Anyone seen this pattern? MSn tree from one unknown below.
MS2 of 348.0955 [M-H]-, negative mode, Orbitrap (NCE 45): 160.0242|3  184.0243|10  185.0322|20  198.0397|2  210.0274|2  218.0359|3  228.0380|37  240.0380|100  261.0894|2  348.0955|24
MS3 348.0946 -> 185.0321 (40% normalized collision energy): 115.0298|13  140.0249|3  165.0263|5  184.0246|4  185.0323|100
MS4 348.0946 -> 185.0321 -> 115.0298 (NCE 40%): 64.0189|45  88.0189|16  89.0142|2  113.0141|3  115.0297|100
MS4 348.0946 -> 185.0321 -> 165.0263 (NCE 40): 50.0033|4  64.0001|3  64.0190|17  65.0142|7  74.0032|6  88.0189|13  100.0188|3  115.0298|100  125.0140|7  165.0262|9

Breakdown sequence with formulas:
C17H13F3N3O2- -(C9H9NO2)-> C8H4F3N2- -(CHF3)-> C7H3N2-
C17H13F3N3O2- -(C9H9NO2)-> C8H4F3N2- -(FH)-> C8H3F2N2-
Q: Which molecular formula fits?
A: C17H14F3N3O2
Q: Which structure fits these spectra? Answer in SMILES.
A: n1c(C(F)(F)F)[nH]c2cc(C(=O)NCCc3ccc(O)cc3)ccc12
